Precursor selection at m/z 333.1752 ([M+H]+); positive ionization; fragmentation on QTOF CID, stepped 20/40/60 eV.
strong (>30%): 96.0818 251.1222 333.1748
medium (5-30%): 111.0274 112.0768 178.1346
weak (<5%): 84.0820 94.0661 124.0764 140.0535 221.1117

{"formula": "C17H24N4OS", "smiles": "Cc1cnn(CC2CCCN2CC(=O)NCCc2ccsc2)c1"}
